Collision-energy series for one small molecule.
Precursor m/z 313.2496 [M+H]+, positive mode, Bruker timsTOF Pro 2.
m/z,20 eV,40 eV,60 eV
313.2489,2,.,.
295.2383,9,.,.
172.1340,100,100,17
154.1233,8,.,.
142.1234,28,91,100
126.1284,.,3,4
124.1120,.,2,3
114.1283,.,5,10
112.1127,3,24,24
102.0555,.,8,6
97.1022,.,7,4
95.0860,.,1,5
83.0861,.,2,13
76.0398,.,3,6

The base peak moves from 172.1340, C9H18NO2+, at the lowest energy to 142.1234, C8H16NO+, at the highest.
Which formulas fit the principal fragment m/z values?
172.1340 C9H18NO2+; 142.1234 C8H16NO+; 112.1127 C7H14N+; 83.0861 C6H11+
Chemical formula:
C17H32N2O3
Annotated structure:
CC1CCCC(C)N1C(=O)COC(=O)CC(CN)CC(C)C
